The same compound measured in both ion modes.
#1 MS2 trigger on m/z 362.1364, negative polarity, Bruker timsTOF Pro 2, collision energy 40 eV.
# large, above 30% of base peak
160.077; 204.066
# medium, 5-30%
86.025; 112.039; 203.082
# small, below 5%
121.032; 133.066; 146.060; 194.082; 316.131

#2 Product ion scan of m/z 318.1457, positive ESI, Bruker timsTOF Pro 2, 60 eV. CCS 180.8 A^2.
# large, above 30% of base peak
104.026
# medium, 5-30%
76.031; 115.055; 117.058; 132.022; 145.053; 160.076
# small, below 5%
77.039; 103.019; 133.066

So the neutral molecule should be 317.1382 from 362.1364 as [M+HCOO]-, 317.1384 from 318.1457 as [M+H]+.
FORMULA	C16H19N3O4
FRAGMENTS	from the [M+H]+ precursor, 160.076 C10H10NO+, 145.053 C9H7NO+, 117.058 C8H7N+, 103.019 C7H3O+, 76.031 C6H4+
SMILES	NC(=O)C1CN(C(=O)c2ccc(C(=O)NC3CC3)cc2)CCO1
